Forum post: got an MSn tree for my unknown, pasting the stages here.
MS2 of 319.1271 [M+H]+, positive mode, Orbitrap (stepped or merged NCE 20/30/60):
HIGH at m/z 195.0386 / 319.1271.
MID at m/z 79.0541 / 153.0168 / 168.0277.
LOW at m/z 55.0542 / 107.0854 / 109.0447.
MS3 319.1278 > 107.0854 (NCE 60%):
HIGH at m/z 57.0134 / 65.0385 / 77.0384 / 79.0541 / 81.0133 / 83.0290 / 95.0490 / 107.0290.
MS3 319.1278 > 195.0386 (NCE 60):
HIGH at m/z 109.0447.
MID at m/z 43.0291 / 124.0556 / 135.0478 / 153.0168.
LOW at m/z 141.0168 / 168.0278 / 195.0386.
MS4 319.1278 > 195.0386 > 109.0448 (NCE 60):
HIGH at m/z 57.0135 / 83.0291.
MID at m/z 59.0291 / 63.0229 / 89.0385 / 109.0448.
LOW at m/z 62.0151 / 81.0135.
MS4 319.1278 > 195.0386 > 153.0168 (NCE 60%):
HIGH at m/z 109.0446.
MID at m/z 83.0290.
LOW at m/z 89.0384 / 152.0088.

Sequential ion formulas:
C17H20FN2OS+ -(C9H9FN2OS)-> C8H11+
C17H20FN2OS+ -(C8H12O)-> C9H8FN2S+ -(CH2N2)-> C8H6FS+
1. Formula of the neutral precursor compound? C17H19FN2OS
2. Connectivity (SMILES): O=C(CCC1CCCC1)Nc1nc(-c2ccc(F)cc2)cs1
